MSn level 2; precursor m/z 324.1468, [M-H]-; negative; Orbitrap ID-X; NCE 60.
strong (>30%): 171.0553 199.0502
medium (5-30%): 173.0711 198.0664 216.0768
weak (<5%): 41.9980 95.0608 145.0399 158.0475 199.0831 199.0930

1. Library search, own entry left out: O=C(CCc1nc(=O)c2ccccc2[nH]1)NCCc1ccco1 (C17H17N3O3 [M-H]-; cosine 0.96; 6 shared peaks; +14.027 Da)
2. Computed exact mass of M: 325.1539
3. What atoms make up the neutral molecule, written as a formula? C17H19N5O2
4. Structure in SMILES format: Cc1n[nH]c(C)c1CNC(=O)CCc1nc(=O)c2ccccc2[nH]1
